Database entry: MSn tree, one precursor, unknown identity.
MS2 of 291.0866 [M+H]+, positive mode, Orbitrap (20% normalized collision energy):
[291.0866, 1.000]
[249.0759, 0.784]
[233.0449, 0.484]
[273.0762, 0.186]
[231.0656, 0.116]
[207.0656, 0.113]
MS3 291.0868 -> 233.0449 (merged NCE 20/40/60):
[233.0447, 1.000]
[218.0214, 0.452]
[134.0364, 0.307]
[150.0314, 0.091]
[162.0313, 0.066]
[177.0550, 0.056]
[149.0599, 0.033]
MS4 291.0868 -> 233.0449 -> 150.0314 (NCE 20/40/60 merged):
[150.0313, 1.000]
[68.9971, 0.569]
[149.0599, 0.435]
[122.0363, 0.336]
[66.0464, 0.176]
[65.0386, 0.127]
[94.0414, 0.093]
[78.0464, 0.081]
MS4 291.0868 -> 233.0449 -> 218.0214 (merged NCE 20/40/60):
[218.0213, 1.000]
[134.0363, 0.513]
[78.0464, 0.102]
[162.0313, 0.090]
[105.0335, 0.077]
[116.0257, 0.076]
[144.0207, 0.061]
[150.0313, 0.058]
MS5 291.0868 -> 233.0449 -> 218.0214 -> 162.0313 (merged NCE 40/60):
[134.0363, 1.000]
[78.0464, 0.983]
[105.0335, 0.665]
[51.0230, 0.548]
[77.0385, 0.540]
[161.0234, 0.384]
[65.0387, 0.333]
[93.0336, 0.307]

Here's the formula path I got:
C15H15O6+ -(C3H6O)-> C12H9O5+ -(CH3)-> C11H6O5+ -(C2O2)-> C9H6O3+
Formula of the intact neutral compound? C15H14O6
Predicted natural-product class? Polyketides / Naphthalenes
Elucidated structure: COc1cc(O)cc2cc3c(c(O)c12)C(=O)CC(C)(O)O3
Name: O8-Demethylfonsecin B
Reference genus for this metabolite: Aspergillus
